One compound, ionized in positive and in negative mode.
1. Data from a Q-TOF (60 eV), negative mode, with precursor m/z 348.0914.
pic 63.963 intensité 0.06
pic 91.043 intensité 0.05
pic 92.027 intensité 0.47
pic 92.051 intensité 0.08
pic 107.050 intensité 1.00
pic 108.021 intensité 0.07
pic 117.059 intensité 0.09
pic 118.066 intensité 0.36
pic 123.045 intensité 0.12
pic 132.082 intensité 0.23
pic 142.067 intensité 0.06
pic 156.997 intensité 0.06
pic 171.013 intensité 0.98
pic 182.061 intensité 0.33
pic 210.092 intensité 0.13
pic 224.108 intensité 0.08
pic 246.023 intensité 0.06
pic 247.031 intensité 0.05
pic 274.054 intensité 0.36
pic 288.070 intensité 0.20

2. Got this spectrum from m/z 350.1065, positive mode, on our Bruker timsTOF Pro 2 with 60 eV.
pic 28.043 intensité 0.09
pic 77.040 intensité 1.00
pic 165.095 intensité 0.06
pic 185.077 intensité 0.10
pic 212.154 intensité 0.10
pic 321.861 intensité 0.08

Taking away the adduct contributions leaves 349.0987 from 348.0914 as [M-H]-; 349.0992 from 350.1065 as [M+H]+.
1. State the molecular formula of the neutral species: C17H19NO5S
2. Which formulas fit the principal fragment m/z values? from the [M+H]+ precursor, 77.040 C6H5+
3. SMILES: COc1cccc(S(=O)(=O)Nc2ccc(CC(C)C(=O)O)cc2)c1
